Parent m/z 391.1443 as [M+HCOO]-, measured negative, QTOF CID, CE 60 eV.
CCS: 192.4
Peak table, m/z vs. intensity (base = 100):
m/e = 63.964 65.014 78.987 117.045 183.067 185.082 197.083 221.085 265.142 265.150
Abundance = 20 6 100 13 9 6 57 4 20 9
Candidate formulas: C17H22N4O2S (-0.7 ppm), C14H20F2N4O4 (+2.4 ppm), C14H29ClFO4P (-4.3 ppm), C12H28FN2O4PS (-8.8 ppm), C20H18N4O2 (+9.0 ppm); 67 CHNOPSFCl formulas within 10 ppm. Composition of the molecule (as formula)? C17H22N4O2S. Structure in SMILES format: c1(N2CCCC(S(C)(=O)=O)CC2)cc(Nc2ccccc2)ncn1.
